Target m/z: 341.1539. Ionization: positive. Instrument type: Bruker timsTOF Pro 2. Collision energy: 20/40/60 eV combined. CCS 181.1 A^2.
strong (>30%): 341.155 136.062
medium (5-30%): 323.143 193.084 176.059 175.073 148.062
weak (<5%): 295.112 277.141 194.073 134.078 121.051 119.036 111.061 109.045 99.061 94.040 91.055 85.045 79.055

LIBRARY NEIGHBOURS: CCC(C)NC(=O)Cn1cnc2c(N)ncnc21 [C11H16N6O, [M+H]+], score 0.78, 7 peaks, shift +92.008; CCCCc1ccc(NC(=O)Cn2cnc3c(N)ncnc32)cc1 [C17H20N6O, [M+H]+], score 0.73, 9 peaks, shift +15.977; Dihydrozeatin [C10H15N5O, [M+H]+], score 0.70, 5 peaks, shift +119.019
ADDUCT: [M+H]+
FORMULA: C14H18F2N6O2
FRAGMENTS: 323.143 C14H17F2N6O+, 193.084 C7H9N6O+, 175.073 C7H7N6+, 148.062 C6H6N5+, 136.062 C5H6N5+
DIAGNOSTIC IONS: 136.062 = protonated adenine
GROUPS: amide, alcohol, imidazole, pyrimidine
SMILES: Nc1ncnc2c1ncn2CC(=O)NC(CCO)C1CC(F)(F)C1
